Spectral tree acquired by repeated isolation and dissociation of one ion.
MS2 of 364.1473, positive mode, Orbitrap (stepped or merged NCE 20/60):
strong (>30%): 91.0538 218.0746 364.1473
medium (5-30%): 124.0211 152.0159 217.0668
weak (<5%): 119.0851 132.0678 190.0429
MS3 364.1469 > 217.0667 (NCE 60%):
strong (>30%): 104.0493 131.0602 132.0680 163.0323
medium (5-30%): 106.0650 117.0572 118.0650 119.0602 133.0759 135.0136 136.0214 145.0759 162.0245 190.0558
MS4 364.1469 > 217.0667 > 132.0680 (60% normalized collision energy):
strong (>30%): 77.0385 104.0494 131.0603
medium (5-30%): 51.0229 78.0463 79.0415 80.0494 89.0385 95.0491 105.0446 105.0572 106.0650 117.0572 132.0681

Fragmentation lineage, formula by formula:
C21H22N3OS+ -(C10H11O)-> C11H11N3S+
1. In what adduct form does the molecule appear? [M+H]+
2. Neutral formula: C21H21N3OS
3. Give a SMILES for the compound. CCC(C(=O)Nc1cccc(-c2cn3c(n2)SCC3)c1)c1ccccc1
